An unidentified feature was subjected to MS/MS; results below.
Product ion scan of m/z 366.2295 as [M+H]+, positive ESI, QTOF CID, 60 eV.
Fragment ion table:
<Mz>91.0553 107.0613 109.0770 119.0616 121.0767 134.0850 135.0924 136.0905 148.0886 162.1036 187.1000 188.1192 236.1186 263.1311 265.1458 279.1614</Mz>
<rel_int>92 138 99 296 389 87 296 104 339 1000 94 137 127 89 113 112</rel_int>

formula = C21H27N5O
smiles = Cc1ccc(-c2nn3c(N4CCN(CCO)CC4)cc(C)nc3c2C)cc1
